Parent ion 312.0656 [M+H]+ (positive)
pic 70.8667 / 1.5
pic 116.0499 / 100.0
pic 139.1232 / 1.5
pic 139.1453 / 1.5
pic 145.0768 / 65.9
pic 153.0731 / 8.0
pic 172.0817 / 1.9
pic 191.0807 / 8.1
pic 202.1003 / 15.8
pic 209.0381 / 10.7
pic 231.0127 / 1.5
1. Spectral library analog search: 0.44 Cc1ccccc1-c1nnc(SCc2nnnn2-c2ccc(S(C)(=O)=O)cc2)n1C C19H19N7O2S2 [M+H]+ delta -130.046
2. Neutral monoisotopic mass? 311.0576
3. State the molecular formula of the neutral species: C12H13N3O5S
4. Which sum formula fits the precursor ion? C12H14N3O5S+
5. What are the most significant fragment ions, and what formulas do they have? 209.0381 C9H9N2O2S+; 116.0499 C8H6N+
6. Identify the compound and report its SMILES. O=C(CNS(=O)(=O)Cc1ccc(C#N)cc1)NCC(=O)O
7. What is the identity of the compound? 2-{2-[(4-cyanophenyl)methanesulfonamido]acetamido}acetic acid
8. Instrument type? Bruker timsTOF Pro 2
9. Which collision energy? 20 eV
10. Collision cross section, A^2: 179.8
